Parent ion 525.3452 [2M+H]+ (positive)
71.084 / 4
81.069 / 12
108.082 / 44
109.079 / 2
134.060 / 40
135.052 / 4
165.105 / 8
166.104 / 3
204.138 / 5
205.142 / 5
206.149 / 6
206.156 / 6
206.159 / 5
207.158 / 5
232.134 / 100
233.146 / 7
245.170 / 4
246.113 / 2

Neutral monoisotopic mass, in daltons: 262.1681. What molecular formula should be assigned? C15H22N2O2. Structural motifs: amide, benzene ring. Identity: N,2-dimethyl-3-(4-methylpentanamido)benzamide. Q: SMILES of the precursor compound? CNC(=O)c1cccc(NC(=O)CCC(C)C)c1C. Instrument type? Bruker timsTOF Pro 2. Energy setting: 60 eV. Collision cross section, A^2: 232.0.
